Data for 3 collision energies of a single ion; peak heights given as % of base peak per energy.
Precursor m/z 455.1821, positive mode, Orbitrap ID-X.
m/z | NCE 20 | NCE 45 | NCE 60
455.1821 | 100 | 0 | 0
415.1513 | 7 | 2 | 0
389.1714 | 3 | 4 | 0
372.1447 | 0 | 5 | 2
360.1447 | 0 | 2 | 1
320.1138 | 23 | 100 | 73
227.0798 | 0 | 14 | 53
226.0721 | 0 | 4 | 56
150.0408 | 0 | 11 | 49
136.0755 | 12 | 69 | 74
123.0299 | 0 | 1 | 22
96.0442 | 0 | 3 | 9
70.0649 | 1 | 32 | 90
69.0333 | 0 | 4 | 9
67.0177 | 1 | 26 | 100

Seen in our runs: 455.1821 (C25H23N6O3+) tops the low-energy scan, 67.0177 (C4H3O+) tops the high-energy scan.
Adduct: [M+H]+
Fragments: 320.1138 C17H14N5O2+, 226.0721 C11H8N5O+, 150.0408 C5H4N5O+, 136.0755 C8H10NO+, 70.0649 C4H8N+, 67.0177 C4H3O+
Formula: C25H22N6O3
Name: Tirabrutinib
Smiles: CC#CC(=O)N1CCC(n2c(=O)n(-c3ccc(Oc4ccccc4)cc3)c3c(N)ncnc32)C1
